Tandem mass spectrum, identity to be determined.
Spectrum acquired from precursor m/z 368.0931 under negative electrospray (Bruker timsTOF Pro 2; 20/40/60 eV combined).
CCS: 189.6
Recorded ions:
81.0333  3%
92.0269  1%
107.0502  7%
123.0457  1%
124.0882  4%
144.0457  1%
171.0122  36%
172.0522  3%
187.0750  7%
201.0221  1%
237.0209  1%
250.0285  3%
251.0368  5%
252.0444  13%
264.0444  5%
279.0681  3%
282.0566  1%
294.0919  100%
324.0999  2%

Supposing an [M-H]- ion, M works out to 368.0931 + 1.0073 = 369.1004 Da.
Searched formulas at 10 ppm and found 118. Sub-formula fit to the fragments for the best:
C15H17ClFN5O3 -0.1 ppm, 96%
C16H21ClN3O3P -1.4 ppm, 99%
C15H19N3O6S +2.5 ppm, 99%
C11H18F2N5O5P -2.7 ppm, 97%
C12H18ClF2N5O4 -3.1 ppm, 97%
Candidate C15H19N3O6S preferred (+2.5 ppm, RDBE 8); candidates such as C16H21ClN3O3P achieve the same coverage only with more heteroatom kinds.
Major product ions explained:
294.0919 C13H16N3O3S-, loss of C2H2O3
264.0444 C11H10N3O3S-, loss of C4H8O3
252.0444 C10H10N3O3S-, loss of C5H8O3
171.0122 C7H7O3S-, loss of C8H11N3O3
124.0882 C6H10N3-, loss of C9H8O6S
107.0502 C7H7O-, loss of C8H11N3O5S
Substructure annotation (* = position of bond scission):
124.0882 *Nc1ccn(C(C)C)n1
Answer: C15H19N3O6S, COc1cc(S(=O)(=O)Nc2ccn(C(C)C)n2)cc(C(=O)O)c1OC
Other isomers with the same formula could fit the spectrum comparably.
